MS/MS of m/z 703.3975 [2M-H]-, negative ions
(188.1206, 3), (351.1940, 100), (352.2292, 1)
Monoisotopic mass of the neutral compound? 352.2012. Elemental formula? C19H24N6O. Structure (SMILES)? CCc1ncncc1C(=O)N1CC(c2nc(C3CC3)n[nH]2)C(C2CC2)C1. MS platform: Bruker timsTOF Pro 2. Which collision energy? 20/40/60 eV combined. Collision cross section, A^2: 276.6.
